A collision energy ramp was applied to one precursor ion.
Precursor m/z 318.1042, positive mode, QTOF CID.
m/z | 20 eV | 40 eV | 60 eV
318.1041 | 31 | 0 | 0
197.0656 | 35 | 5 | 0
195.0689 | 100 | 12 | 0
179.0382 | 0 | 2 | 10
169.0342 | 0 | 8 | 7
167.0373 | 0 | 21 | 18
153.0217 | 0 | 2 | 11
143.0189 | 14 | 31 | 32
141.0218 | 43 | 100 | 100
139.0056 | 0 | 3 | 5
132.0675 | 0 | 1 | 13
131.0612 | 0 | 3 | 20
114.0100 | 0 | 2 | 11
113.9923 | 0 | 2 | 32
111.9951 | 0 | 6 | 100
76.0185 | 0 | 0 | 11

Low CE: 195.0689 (C10H12ClN2+) most intense. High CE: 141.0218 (C6H6ClN2+) most intense.
{"adduct": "[M+H]+", "formula": "C13H20ClN3O2S", "smiles": "CCS(=O)(=O)N(C)C1CCN(c2ccc(Cl)cn2)CC1", "name": "N-[1-(5-chloropyridin-2-yl)piperidin-4-yl]-N-methylethane-1-sulfonamide"}
